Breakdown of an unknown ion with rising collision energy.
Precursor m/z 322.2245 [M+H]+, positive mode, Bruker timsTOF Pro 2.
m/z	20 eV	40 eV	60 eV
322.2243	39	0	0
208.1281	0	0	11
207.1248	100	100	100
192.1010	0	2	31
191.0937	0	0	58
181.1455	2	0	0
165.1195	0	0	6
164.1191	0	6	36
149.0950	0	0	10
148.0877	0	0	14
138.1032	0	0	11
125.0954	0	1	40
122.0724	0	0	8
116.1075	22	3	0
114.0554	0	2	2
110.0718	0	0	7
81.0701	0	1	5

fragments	207.1248 C10H15N4O+, 192.1010 C11H14NO2+, 191.0937 C9H11N4O+, 164.1191 C9H14N3+, 148.0877 C8H10N3+, 138.1032 C7H12N3+, 116.1075 C6H14NO+
formula	C16H27N5O2
smiles	CC(C)c1nnc2n1CC(NC(=O)N1CCCC1CCO)CC2
name	2-(2-hydroxyethyl)-N-[3-(propan-2-yl)-5H,6H,7H,8H-[1,2,4]triazolo[4,3-a]pyridin-6-yl]pyrrolidine-1-carboxamide
